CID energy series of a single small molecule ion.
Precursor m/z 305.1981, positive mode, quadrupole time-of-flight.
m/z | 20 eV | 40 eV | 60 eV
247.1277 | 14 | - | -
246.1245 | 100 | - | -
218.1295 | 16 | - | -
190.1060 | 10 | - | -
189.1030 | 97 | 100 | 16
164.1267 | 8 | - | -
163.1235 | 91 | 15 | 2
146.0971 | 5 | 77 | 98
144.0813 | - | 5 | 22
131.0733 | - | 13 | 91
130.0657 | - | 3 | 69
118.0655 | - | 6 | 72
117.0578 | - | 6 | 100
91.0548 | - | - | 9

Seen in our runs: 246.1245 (C13H16N3O2+) tops the low-energy scan, 117.0578 (C8H7N+) tops the high-energy scan.
What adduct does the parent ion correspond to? [M+H]+
Determine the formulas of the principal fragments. 246.1245 C13H16N3O2+; 218.1295 C12H16N3O+; 189.1030 C11H13N2O+; 163.1235 C10H15N2+; 146.0971 C10H12N+; 144.0813 C10H10N+; 131.0733 C9H9N+; 130.0657 C9H8N+
Elemental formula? C16H24N4O2
Annotated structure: CC(C)NC(=O)CNC(=O)N1CCC(c2ccccn2)CC1
